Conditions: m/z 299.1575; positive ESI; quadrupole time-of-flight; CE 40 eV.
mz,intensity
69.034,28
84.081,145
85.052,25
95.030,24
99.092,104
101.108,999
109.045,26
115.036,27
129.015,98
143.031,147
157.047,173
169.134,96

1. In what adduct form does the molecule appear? [M+H]+
2. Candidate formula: C15H20F2N2O2
3. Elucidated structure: CC1CN(C(=O)CCCOc2ccc(F)cc2F)CCN1
